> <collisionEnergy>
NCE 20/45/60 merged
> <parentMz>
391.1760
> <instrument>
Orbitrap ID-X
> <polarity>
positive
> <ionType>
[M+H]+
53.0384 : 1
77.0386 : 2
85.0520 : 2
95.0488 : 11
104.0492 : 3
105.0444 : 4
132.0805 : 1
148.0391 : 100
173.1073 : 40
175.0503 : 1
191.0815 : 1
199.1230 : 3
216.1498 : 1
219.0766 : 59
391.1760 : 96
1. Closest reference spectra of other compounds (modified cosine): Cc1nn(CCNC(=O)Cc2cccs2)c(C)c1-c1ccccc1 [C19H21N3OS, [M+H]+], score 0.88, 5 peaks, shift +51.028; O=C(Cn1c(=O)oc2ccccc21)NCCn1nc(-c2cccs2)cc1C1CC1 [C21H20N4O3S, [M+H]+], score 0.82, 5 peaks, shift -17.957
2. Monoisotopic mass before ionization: 390.1692
3. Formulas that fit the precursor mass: C22H30O2S2 (0.0 ppm), C18H27FO8 (-0.7 ppm), C22H22N4O3 (-1.2 ppm), C11H25ClF2N8O3 (-4.9 ppm), C14H29ClF2N4O2S (+5.0 ppm); 55 CHNOPSFCl formulas within 5 ppm
4. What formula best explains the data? C22H22N4O3
5. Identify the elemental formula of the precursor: C22H23N4O3+
6. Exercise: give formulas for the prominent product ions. 219.0766 C11H11N2O3+, 173.1073 C11H13N2+, 148.0391 C8H6NO2+
7. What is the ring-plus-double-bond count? 14
8. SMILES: Cc1nn(CCNC(=O)Cn2c(=O)oc3ccccc32)c(C)c1-c1ccccc1
